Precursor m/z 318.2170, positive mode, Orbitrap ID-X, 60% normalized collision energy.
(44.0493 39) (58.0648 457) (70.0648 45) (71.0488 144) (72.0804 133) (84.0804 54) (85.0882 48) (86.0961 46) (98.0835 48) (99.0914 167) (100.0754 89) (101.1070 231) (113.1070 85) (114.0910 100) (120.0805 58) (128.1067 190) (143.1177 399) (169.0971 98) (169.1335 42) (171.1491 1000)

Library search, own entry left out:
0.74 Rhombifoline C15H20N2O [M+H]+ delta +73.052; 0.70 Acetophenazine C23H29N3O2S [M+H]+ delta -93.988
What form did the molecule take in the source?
[M+H]+
Computed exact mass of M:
317.2103
Q: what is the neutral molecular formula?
C18H27N3O2
Structure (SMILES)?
Cc1ccc(NC(=O)N2CCCN(C3CCOC3)CC2)cc1C
Proper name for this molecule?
N-(3,4-dimethylphenyl)-4-(oxolan-3-yl)-1,4-diazepane-1-carboxamide
